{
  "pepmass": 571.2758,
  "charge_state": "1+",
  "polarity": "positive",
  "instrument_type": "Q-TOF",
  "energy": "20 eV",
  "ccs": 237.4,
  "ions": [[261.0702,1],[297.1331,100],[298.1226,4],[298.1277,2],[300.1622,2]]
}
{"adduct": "[2M+Na]+", "neutral_mass": "274.1430", "formula": "C14H18N4O2", "fragments": "297.1331 C14H18N4NaO2+"}
